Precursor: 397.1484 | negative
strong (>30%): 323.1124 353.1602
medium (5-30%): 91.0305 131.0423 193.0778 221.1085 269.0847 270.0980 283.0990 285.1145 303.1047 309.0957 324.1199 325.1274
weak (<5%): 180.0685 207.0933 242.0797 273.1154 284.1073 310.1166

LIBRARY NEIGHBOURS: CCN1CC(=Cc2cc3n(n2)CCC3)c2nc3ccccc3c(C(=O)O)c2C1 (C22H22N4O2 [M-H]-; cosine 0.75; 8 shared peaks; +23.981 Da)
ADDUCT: [M-H]-
FORMULA: C21H20F2N4O2
GROUPS: carboxylic acid, tertiary amine, benzene ring, pyridine, pyrazole
SMILES: CCN1CC(=Cc2cn(C)nc2C(F)F)c2nc3ccccc3c(C(=O)O)c2C1
INSTRUMENT: Bruker timsTOF Pro 2
COLLISION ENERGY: 40 eV
CCS: 203.2
